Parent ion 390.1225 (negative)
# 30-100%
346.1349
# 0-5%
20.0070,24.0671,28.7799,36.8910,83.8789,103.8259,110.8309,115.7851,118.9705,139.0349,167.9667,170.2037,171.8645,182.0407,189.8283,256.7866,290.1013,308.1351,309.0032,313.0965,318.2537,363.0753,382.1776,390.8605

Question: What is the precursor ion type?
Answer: [M-H]-
Question: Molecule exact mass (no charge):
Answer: 391.1299
Question: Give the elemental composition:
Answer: C19H22ClN3O4
Question: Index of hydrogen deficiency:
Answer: 10
Question: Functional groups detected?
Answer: carboxylic acid, amide, benzene ring, pyrazole, aryl chloride
Question: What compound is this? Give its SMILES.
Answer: C1COCCC1n1ccc(C(=O)NC(CC)(C(=O)O)c2ccc(Cl)cc2)n1
Question: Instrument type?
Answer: Bruker timsTOF Pro 2
Question: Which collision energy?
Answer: 20 eV
Question: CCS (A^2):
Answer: 281.9
